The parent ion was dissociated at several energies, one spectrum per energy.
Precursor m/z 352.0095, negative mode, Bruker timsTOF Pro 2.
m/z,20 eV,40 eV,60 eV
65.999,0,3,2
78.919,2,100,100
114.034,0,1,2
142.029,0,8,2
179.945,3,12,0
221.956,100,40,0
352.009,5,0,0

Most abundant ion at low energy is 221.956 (C9H5BrNO-); at high energy it is 78.919 (Br-).
1. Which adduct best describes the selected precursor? [M-H]-
2. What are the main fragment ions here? 221.956 C9H5BrNO-, 78.919 Br-
3. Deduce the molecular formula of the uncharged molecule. C17H12BrN3O
4. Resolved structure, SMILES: N#Cc1ccc(NCc2ncc(-c3cccc(Br)c3)o2)cc1
5. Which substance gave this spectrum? 4-({[5-(3-bromophenyl)-1,3-oxazol-2-yl]methyl}amino)benzonitrile
